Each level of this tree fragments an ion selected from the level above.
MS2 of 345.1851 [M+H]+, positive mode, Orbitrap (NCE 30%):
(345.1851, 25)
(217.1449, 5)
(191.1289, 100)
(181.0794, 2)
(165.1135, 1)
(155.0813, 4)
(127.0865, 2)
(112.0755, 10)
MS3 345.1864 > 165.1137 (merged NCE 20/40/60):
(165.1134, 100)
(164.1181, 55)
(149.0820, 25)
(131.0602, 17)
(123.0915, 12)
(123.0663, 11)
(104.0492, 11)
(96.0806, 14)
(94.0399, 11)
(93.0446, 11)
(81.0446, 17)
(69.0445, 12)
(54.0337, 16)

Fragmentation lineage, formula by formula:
C17H25N6S+ -(C9H12N2S)-> C8H13N4+
- Best-fit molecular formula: C17H24N6S
- Canonical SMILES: Cc1nc(CN2CCN(c3nccc(N4CCCC4)n3)CC2)cs1
